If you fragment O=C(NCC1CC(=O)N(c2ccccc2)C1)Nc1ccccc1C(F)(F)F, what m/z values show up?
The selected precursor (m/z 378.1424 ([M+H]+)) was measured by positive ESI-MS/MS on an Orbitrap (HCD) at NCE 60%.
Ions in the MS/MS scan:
- abundant (30-100%): 174.0911 142.0459 106.0647 98.0596 55.0540
- less abundant (5-30%): 217.0971 172.0754 168.0253 162.0521 146.0960 144.0804 143.0725 131.0727 130.0647 96.0440 81.0331 70.0648 55.0176
- low abundance (0-5%): 132.0803 118.0646
